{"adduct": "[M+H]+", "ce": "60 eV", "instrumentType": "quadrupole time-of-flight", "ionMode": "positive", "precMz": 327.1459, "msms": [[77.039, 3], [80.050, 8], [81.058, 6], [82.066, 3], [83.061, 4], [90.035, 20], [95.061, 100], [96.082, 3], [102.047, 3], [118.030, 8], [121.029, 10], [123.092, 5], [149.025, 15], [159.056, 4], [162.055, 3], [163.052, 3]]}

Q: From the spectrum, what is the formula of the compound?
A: C17H18N4O3
Q: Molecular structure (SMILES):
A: Cc1nnc(-c2cccc(C(=O)OCCCc3cnn(C)c3)c2)o1
